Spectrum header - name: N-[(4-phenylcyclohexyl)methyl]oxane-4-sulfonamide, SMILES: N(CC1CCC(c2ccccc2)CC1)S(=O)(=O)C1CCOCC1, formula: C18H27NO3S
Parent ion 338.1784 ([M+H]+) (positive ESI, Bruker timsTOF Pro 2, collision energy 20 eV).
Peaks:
(85.066, 14) C5H9O+, (95.087, 9), (171.118, 13) C13H15+, (190.162, 51) C10H24NS+, (202.160, 100), (274.217, 83)
Collision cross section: 177.8
